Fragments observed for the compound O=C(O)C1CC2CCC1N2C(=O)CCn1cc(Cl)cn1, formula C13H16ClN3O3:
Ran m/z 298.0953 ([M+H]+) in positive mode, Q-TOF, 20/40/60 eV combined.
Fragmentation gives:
mz | 72.0444 | 79.0545 | 80.0496 | 81.0700 | 124.0762 | 142.0869 | 157.0168 | 178.0871 | 196.0974 | 298.0955
intensity | 8 | 9 | 13 | 6 | 36 | 23 | 83 | 28 | 100 | 25
assignment | C3H6NO+ | C6H7+ | C5H6N+ | C6H9+ | C7H10NO+ | C7H12NO2+ | C6H6ClN2O+ | C10H12NO2+ | C10H14NO3+ | C13H17ClN3O3+
